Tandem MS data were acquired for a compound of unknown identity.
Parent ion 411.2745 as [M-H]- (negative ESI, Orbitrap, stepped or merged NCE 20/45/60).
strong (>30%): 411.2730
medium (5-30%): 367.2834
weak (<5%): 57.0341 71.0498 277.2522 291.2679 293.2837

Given [M-H]-, one obtains M = 411.2745 + 1.0073 = 412.2818 Da.
Accurate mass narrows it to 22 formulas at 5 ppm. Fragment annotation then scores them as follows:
C18H41ClN4O4 +0.3 ppm, 65%
C21H42F2O3S -1.2 ppm, 72%
C23H40O6 -1.7 ppm, 100%
C16H40N6O4S -3.4 ppm, 65%
On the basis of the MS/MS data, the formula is C23H40O6 (-1.7 ppm; 4 rings and double bonds).
Diagnostic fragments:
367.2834 C22H39O4-, loss of carbon dioxide (CO2)
277.2522 C19H33O-, loss of C4H6O5
71.0498 C4H7O-, loss of C19H32O5
Interpreted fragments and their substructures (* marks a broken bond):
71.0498 *C(C)C(C)O
State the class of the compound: Lipids and lipid-like molecules > Prenol lipids > Diterpenoids
Result: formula C23H40O6, SMILES CC(=CC(C)CC(CO)CC(C)CC(C)C(C)O)C=C(CC(C)C(=O)O)C(=O)O
Any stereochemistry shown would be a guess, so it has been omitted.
